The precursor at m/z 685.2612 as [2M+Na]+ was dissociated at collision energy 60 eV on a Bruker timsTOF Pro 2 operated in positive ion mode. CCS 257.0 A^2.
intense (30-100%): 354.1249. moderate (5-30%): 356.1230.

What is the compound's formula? C17H21N3O2S
Formula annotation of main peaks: 354.1249 C17H21N3NaO2S+
